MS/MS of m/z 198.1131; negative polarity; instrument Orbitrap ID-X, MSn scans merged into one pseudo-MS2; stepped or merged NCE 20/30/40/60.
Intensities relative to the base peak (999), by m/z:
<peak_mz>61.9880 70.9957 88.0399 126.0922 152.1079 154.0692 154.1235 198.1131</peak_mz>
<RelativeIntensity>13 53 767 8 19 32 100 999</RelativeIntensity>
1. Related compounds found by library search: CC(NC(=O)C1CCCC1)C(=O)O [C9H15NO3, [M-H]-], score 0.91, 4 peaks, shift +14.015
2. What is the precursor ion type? [M-H]-
3. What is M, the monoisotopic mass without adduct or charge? 199.1208
4. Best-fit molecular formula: C10H17NO3
5. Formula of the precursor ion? C10H16NO3-
6. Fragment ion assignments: 154.1235 C9H16NO-, 88.0399 C3H6NO2-
7. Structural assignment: C(=O)(O)C(C)NC(=O)C1CCCCC1
8. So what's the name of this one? (2S)-2-(cyclohexylformamido)propanoic acid
